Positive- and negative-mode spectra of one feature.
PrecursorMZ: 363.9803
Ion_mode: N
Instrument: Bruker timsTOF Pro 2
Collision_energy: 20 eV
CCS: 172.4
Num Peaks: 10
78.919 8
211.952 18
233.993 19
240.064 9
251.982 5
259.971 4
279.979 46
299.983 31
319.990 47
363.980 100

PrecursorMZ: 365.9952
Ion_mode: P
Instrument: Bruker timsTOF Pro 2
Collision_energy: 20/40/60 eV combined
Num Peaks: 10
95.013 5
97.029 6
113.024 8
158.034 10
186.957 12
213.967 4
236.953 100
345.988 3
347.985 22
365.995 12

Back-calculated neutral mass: 364.9876 from 363.9803 as [M-H]-, 364.9879 from 365.9952 as [M+H]+.
Q: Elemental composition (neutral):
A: C13H11BrF3NO3
Q: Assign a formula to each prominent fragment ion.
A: from the [M-H]- precursor, 319.990 C12H10BrF3NO-, 299.983 C12H9BrF2NO-, 240.064 C12H9F3NO-, 211.952 C8H4BrFN-, 78.919 Br-
Q: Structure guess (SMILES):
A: O=C(O)C1(C(=O)NCc2ccc(Br)cc2C(F)(F)F)CC1
